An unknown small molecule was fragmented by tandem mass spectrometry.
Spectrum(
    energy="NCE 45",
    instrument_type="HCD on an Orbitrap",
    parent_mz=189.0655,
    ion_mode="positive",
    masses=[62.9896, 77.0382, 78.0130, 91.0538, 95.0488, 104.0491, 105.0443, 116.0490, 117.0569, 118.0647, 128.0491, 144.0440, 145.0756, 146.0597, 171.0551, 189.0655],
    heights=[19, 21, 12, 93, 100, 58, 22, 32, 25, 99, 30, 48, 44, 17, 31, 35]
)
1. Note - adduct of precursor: [M+H]+
2. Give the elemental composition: C10H8N2O2
3. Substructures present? carboxylic acid, benzene ring, pyrazole
4. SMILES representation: O=C(O)c1cnn(-c2ccccc2)c1
